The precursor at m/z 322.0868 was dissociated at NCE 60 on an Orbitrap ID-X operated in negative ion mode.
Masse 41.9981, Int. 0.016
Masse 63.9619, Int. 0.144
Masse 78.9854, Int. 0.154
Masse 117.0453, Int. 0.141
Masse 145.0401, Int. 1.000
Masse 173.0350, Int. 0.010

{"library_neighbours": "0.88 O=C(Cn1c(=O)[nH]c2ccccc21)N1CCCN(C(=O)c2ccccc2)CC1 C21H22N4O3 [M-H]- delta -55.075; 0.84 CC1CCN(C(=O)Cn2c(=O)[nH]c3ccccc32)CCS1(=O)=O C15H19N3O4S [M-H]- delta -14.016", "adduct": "[M-H]-", "candidate_formulas": "C14H17N3O4S (+0.3 ppm), C22H13NO2 (-1.7 ppm), C9H12F3N7O3 (-4.0 ppm); 35 CHNOPSFCl formulas within 5 ppm", "formula": "C14H17N3O4S", "smiles": "CS(=O)(=O)C1CCN(C(=O)Cn2c(=O)[nH]c3ccccc32)C1"}
